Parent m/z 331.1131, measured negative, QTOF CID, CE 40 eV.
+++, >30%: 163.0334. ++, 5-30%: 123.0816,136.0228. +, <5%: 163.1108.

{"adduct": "[M-H]-", "neutral_mass": "332.1195", "precursor_ion": "C17H19N2O3S-", "formula": "C17H20N2O3S", "rdbe": "9", "groups": "carboxylic acid, amide, benzene ring, thiazole", "smiles": "Cc1ccc2nc(NC(=O)CC3(CC(=O)O)CCCC3)sc2c1", "name": "2-(1-{[(6-methyl-1,3-benzothiazol-2-yl)carbamoyl]methyl}cyclopentyl)acetic acid"}
